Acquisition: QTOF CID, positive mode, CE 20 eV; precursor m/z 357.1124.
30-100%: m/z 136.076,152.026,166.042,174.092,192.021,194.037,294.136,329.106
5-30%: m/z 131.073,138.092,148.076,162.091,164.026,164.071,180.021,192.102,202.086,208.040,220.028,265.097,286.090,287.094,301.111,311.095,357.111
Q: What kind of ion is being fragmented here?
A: [M+H]+
Q: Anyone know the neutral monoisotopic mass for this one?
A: 356.1040
Q: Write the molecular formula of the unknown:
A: C18H17ClN4O2
Q: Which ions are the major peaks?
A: 220.028 C10H7ClN3O+, 164.071 C9H10NO2+, 148.076 C9H10NO+, 136.076 C8H10NO+, 131.073 C9H9N+
Q: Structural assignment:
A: c1cccc(-n2nnc(C(=O)Nc3cc(CC)ccc3O)c2C)c1Cl
